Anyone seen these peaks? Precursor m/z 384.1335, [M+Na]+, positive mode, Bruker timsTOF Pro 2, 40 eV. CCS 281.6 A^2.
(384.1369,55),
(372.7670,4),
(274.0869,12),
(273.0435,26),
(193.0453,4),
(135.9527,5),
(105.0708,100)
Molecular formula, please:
C18H23N3O3S
Peak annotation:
274.0869 C13H17NNaO2S+, 105.0708 C8H9+
Functional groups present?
sulfonamide, benzene ring
Candidate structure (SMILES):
Cc1ccc(S(=O)(=O)NC2(c3noc(C4CC4)n3)CCCC2)cc1C
